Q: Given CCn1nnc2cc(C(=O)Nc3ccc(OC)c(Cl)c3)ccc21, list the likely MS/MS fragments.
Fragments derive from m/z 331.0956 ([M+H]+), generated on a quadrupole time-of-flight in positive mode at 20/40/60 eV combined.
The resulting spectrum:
idx;ProductMz;abundance
1;331.0962;100
2;146.0354;60
3;119.0482;53
4;118.0292;31
5;303.0646;19
6;90.0340;12
7;147.0793;12
8;174.0664;9
9;143.0137;6
10;91.0417;5
11;142.0056;3
Ion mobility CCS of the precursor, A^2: 183.3
